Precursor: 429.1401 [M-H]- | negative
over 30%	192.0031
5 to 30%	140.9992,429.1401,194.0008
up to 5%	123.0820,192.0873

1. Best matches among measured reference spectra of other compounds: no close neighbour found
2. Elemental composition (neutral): C20H25ClF2N2O4
3. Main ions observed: 192.0031 C7H5ClF2NO-, 123.0820 C8H11O-
4. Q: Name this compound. N-[3-chloro-4-(difluoromethoxy)phenyl]-2-{1-[2-(morpholin-4-yl)-2-oxoethyl]cyclopentyl}acetamide
5. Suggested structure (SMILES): O=C(CC1(CC(=O)N2CCOCC2)CCCC1)Nc1ccc(OC(F)F)c(Cl)c1
6. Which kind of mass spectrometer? Bruker timsTOF Pro 2
7. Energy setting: 40 eV
8. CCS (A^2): 199.1
